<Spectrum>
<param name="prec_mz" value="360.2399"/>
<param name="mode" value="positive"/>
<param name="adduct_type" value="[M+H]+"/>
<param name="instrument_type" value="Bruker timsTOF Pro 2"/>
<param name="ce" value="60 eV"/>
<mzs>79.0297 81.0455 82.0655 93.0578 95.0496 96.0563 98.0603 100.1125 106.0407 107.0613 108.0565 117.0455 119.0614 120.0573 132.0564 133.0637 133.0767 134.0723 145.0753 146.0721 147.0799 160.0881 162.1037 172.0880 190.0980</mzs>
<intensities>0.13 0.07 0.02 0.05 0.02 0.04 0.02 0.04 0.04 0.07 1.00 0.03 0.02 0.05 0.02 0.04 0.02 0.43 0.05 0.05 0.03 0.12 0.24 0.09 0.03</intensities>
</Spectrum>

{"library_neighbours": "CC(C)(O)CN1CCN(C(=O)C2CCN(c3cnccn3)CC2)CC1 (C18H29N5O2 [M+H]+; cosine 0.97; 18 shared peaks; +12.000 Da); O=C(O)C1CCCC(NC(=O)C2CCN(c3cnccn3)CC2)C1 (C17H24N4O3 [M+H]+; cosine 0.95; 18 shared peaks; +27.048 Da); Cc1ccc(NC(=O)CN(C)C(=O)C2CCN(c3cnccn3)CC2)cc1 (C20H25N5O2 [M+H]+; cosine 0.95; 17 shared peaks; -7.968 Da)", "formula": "C19H29N5O2", "fragments": "162.1037 C9H12N3+, 160.0881 C9H10N3+, 134.0723 C7H8N3+, 108.0565 C5H6N3+, 79.0297 C4H3N2+", "smiles": "CC(C)CN1CCN(C(=O)C2CCN(c3cnccn3)CC2)C(C)C1=O", "name": "3-methyl-1-(2-methylpropyl)-4-[1-(pyrazin-2-yl)piperidine-4-carbonyl]piperazin-2-one"}
